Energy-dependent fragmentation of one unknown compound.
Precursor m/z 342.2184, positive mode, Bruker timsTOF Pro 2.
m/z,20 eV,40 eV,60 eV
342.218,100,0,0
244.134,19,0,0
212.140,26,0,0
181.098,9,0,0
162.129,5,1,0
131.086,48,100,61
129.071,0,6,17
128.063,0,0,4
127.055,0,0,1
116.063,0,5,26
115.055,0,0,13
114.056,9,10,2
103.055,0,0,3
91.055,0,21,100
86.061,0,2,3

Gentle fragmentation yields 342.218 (C20H28N3O2+) as the main ion, while stronger fragmentation makes 91.055 (C7H7+) the main ion.
Ion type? [M+H]+
Write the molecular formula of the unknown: C20H27N3O2
Give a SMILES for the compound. CN(C(=O)CCc1nc(C(C)(C)C)no1)C1CCc2ccccc2C1
